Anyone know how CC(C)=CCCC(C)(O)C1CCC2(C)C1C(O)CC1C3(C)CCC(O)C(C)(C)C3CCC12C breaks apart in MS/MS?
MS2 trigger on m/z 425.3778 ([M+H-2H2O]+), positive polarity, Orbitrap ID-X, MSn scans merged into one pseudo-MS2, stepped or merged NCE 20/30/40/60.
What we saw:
425.3777|1.00
407.3671|0.23
217.1952|0.24
207.1743|0.18
203.1794|0.18
189.1637|0.14
147.1166|0.18
135.1166|0.21
133.1009|0.17
123.1166|0.24
121.1009|0.24
119.0852|0.23
109.1010|0.33
107.0852|0.31
105.0696|0.20
95.0853|0.39
93.0696|0.21
81.0696|0.30
69.0696|0.16
67.0541|0.20
